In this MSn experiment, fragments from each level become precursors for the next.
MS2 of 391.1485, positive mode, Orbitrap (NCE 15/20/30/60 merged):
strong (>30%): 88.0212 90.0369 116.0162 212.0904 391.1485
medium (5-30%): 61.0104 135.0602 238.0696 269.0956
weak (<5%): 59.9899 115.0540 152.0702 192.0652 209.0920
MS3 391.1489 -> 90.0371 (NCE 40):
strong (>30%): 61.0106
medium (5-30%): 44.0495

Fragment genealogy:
C20H24FN2O3S+ -(C17H16FNO3)-> C3H8NS+
1. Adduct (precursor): [M+H]+
2. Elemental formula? C20H23FN2O3S
3. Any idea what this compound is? N-(3,4-dimethoxyphenyl)-7-(2-fluorophenyl)-1,4-thiazepane-4-carboxamide
4. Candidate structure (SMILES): COc1ccc(NC(=O)N2CCSC(c3ccccc3F)CC2)cc1OC
